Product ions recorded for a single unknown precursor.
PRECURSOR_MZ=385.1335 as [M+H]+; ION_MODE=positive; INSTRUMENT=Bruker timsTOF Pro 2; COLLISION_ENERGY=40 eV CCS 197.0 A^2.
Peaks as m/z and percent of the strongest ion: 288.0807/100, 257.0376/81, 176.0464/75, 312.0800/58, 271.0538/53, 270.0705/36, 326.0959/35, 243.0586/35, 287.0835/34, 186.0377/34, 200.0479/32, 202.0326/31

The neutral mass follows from [M+H]+ as 385.1335 - 1.0073 = 384.1262 Da.
My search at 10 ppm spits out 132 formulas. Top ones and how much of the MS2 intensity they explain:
C12H20N10OS2 -0.2 ppm, 94%
C10H22FN8O3PS +1.3 ppm, 100%
C13H19F3N4O6 +1.4 ppm, 94%
C19H20N4O3S +1.6 ppm, 100%
C17H22FN2O5P +3.1 ppm, 100%
Tie-break: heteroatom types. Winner C19H20N4O3S (+1.6 ppm, RDBE 12); runner-up C17H22FN2O5P needs more element kinds.
Fragment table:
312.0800 C16H14N3O2S+, loss of C3H7NO
288.0807 C14H14N3O2S+, loss of C5H7NO
271.0538 C14H11N2O2S+, loss of C5H10N2O
257.0376 C13H9N2O2S+, loss of C6H12N2O
176.0464 C8H6N3O2+, loss of C11H15NOS
Fragment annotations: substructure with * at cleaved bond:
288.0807 *NC(=O)c1cc(-c2cc(C)sc2C)nc2onc(C)c12
271.0538 *C(=O)c1cc(-c2cc(C)sc2C)nc2onc(C)c12
176.0464 *NC(=O)c1cc(*)nc2onc(C)c12
What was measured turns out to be CC(=O)N1CC(NC(=O)c2cc(-c3cc(C)sc3C)nc3onc(C)c23)C1, i.e. C19H20N4O3S.
